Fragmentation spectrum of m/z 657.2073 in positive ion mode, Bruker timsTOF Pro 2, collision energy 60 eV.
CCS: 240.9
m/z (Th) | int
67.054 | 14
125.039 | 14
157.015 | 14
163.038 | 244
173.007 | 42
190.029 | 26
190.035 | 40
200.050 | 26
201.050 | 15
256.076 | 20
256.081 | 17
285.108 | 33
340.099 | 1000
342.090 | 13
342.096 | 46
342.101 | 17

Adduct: [2M+Na]+
Neutral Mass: 317.1086
Formula: C17H19NO3S
Precursor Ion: C34H38N2NaO6S2+
Smiles: CN(Cc1csc2ccccc12)C(=O)C1CCC(C(=O)O)C1
